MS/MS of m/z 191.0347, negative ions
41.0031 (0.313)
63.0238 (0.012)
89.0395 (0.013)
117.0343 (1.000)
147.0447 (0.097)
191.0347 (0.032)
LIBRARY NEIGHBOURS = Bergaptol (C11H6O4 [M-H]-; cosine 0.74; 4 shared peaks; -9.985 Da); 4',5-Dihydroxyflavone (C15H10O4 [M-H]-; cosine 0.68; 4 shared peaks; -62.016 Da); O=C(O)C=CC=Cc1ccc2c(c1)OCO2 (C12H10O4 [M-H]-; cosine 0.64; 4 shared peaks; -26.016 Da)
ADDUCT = [M-H]-
NEUTRAL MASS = 192.0423
FORMULA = C10H8O4
FRAGMENTS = 147.0447 C9H7O2-; 117.0343 C8H5O-
SMILES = O=C(O)c1oc2ccccc2c1CO
NAME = 3-(hydroxymethyl)-1-benzofuran-2-carboxylic acid
INSTRUMENT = Orbitrap ID-X, MSn scans merged into one pseudo-MS2
COLLISION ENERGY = merged NCE 15/20/40/60
